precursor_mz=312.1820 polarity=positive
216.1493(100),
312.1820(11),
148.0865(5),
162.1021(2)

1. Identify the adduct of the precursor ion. [M+H]+
2. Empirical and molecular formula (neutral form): C17H21N5O
3. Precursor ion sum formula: C17H22N5O+
4. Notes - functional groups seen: piperidine, pyrimidine
5. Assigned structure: C1Cc2ncnc(N3CCC(Cn4cnccc4=O)CC3)c2C1
6. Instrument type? Orbitrap ID-X
7. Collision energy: NCE 30%
